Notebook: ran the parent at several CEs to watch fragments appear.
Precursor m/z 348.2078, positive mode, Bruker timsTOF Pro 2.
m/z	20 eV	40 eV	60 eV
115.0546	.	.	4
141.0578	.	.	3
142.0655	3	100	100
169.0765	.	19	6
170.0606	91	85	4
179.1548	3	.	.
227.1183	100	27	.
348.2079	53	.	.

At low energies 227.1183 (C14H15N2O+) dominates the spectrum; 142.0655 (C10H8N+) does so at high energies.
adduct: [M+H]+
fragments: 227.1183 C14H15N2O+, 170.0606 C11H8NO+, 169.0765 C11H9N2+, 142.0655 C10H8N+
formula: C22H25N3O
smiles: C(CCN(CC)c1ccccc1)NC(=O)Cc1cccc2cccnc12
